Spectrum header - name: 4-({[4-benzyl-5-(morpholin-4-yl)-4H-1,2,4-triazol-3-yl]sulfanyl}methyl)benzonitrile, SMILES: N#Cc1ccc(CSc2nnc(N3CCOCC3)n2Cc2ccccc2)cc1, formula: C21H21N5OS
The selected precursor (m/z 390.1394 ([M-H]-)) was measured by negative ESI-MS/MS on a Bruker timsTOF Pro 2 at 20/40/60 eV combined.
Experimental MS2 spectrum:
m/z:185.0496 h:1000 label:C6H9N4OS- | m/z:299.0810 h:633 | m/z:299.0861 h:560 | m/z:131.0618 h:380 | m/z:116.0518 h:116 label:C8H6N- | m/z:184.0927 h:79 | m/z:141.0469 h:45 label:C9H5N2- | m/z:77.0417 h:34 | m/z:133.0654 h:24
